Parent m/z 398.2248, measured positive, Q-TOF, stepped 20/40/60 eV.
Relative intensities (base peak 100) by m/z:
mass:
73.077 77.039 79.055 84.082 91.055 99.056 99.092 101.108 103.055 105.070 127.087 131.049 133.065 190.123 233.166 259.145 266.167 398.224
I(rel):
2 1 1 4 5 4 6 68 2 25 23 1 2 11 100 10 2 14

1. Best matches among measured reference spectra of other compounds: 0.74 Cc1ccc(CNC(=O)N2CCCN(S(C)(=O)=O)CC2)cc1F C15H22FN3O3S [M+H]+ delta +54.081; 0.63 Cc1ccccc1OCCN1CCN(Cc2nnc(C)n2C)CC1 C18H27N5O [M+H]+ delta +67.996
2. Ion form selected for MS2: [M+H]+
3. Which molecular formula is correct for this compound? C23H28FN3O2
4. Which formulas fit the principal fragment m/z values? 127.087 C6H11N2O+, 105.070 C8H9+, 101.108 C5H13N2+
5. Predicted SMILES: O=C(CCc1ccccc1)N1CCCN(C(=O)NCCc2ccc(F)cc2)CC1
